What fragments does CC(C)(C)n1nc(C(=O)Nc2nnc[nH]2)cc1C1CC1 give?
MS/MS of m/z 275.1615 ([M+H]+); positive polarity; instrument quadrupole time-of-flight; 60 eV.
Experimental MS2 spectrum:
77.0393 100
135.0558 54
85.0515 12
80.0499 9
79.0557 3
119.0374 3
